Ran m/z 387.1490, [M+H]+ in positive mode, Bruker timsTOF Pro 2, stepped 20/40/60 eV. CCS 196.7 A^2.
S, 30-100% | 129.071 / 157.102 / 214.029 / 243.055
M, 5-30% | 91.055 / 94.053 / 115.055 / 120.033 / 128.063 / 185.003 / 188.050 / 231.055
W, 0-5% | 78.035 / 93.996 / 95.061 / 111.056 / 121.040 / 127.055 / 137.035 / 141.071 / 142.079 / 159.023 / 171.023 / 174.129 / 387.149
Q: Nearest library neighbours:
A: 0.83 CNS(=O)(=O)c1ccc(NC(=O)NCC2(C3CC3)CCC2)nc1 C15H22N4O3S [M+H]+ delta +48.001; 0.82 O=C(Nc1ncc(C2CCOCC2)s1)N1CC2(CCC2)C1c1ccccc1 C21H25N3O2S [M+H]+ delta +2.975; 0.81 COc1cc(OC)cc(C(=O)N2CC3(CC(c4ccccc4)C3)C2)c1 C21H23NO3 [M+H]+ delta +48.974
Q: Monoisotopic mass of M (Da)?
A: 386.1413
Q: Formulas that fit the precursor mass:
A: C19H22N4O3S (+1.2 ppm), C21H20F2N2O3 (-6.4 ppm), C17H27ClF3O2P (+7.2 ppm); 120 CHNOPSFCl formulas within 10 ppm
Q: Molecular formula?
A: C19H22N4O3S
Q: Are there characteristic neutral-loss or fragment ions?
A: 91.055 = benzyl/tropylium
Q: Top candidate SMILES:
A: CNS(=O)(=O)c1ccc(NC(=O)N2CC3(CCC3)C2c2ccccc2)nc1
